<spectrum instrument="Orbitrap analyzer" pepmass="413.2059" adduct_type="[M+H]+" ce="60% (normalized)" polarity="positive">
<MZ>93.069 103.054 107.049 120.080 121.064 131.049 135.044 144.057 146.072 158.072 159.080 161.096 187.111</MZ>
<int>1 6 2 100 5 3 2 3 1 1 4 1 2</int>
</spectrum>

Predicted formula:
C23H28N2O5
Enter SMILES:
O(C)c1ccc(C2(CNC(=O)NC(Cc3ccccc3)C(=O)O)CCOCC2)cc1
